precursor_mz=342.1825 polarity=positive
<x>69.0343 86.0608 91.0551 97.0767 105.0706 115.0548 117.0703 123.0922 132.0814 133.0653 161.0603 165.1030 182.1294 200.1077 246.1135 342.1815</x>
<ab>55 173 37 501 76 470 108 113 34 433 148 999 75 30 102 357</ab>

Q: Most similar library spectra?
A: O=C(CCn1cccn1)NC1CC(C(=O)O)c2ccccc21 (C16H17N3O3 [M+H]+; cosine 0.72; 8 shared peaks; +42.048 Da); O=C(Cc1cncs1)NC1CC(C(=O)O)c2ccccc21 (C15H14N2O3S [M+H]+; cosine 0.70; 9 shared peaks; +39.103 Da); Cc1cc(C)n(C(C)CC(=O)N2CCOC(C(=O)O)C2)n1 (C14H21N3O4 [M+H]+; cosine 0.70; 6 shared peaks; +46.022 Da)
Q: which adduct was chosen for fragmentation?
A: [M+H]+
Q: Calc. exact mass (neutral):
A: 341.1739
Q: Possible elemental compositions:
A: C17H20FN7 (-3.5 ppm), C19H23N3O3 (+3.8 ppm), C14H32ClN3S2 (+7.6 ppm), C24H23NO (-8.0 ppm); 40 CHNOPSFCl formulas within 10 ppm
Q: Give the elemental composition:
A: C19H23N3O3
Q: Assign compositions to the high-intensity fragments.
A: 165.1030 C9H13N2O+, 161.0603 C10H9O2+, 133.0653 C9H9O+, 123.0922 C7H11N2+, 117.0703 C9H9+, 115.0548 C9H7+, 97.0767 C5H9N2+, 86.0608 C4H8NO+
Q: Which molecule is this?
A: 3-[3-(3,5-dimethyl-1H-pyrazol-1-yl)butanamido]-2,3-dihydro-1H-indene-1-carboxylic acid
Q: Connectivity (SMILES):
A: Cc1cc(C)n(C(C)CC(=O)NC2CC(C(=O)O)c3ccccc32)n1
Q: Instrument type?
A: Bruker timsTOF Pro 2
Q: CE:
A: stepped 20/40/60 eV
Q: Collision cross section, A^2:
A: 185.7
